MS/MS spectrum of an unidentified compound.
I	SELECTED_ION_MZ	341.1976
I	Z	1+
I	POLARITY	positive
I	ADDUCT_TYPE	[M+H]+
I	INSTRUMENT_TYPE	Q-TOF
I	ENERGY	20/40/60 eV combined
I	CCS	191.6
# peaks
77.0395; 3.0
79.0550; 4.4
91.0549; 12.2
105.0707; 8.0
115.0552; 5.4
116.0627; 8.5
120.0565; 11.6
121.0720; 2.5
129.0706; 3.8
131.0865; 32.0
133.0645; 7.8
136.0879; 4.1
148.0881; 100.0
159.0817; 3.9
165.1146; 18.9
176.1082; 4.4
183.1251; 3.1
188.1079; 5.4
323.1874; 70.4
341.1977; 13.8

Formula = C19H24N4O2
Smiles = Cc1ccc(C=CCC(=O)NCC2CC(c3nnc[nH]3)CC2O)cc1
